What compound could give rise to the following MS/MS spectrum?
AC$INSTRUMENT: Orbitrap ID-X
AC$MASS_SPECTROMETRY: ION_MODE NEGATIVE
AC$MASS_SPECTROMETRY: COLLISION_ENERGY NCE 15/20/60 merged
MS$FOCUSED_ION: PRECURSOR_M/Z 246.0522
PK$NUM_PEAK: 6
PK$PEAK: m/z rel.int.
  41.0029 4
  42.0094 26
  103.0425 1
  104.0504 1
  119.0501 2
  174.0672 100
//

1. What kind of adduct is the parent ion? [M-H]-
2. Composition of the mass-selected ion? C11H8N3O4-
3. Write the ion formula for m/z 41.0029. C2HO-
4. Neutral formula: C11H9N3O4
5. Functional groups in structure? carboxylic acid; ketone; benzene ring
6. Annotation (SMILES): OC(=CC(=O)C(=O)O)c1cccc(CN=[N+]=[N-])c1
7. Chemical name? HIV-1 Integrase Inhibitor
